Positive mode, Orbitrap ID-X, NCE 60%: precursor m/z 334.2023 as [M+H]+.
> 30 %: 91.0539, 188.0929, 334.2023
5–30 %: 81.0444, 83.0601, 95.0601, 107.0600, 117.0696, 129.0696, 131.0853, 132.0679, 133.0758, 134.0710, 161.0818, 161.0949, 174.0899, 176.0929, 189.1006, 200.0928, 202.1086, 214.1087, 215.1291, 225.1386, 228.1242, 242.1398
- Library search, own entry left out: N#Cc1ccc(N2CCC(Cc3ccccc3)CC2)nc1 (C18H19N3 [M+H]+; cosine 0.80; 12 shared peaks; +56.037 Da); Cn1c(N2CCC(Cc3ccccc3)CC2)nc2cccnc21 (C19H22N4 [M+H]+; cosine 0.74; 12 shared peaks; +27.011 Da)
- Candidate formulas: C20H23N5 (-1.0 ppm), C12H27N7O2S (+1.0 ppm), C17H32FNS2 (-3.0 ppm); 9 CHNOPSFCl formulas within 5 ppm
- Neutral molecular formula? C20H23N5
- Determine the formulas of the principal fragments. 188.0929 C9H10N5+; 117.0696 C9H9+; 91.0539 C7H7+
- Functional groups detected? benzene ring, piperidine, pyrazole, pyrimidine
- Which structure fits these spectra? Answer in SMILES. Cc1cnn(-c2cc(N3CCC(Cc4ccccc4)CC3)ncn2)c1
